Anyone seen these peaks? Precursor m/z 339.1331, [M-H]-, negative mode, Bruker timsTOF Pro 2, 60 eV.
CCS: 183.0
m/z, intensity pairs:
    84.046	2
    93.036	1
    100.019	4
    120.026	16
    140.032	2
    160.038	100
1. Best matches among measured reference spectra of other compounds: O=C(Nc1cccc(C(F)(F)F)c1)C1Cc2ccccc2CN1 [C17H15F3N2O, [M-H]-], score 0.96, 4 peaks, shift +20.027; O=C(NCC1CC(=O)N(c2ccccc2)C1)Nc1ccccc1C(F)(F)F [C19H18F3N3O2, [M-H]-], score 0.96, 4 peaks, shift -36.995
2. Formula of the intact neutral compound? C17H19F3N2O2
3. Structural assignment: O=C(Nc1cccc(C(F)(F)F)c1)C1CCN(C(=O)C2CC2)CC1
